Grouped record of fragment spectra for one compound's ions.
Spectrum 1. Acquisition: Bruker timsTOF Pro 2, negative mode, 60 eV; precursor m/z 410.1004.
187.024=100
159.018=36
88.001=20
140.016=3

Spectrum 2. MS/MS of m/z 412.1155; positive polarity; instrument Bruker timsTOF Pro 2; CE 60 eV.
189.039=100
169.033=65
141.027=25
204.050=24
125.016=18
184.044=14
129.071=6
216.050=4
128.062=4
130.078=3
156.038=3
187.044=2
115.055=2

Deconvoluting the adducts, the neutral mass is 411.1077 from 410.1004 as [M-H]-, 411.1082 from 412.1155 as [M+H]+.
1. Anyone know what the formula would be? C18H17ClF3N5O
2. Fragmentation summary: from the [M-H]- precursor, 187.024 C6H2F3N4-
3. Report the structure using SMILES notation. FC(F)(F)c1nnc2ccc(NCC3(c4cccc(Cl)c4)CCOCC3)nn12
4. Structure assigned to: N-{[4-(3-chlorophenyl)oxan-4-yl]methyl}-3-(trifluoromethyl)-[1,2,4]triazolo[4,3-b]pyridazin-6-amine
